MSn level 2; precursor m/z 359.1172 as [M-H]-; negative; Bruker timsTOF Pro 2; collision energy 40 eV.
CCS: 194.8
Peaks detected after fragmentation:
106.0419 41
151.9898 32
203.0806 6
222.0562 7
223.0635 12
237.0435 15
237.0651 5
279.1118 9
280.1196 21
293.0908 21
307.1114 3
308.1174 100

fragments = 308.1174 C18H16N2O3-, 293.0908 C17H13N2O3-, 151.9898 C7H3ClNO-
formula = C19H21ClN2O3
rdbe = 10
smiles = CC(C)NC(=O)c1ccc(Cl)c(NC(=O)c2ccc(C)c(OC)c2)c1
